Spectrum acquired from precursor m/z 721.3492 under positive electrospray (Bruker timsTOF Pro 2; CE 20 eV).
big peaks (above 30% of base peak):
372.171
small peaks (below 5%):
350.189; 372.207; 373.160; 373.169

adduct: [2M+Na]+
formula: C18H24FN3O3
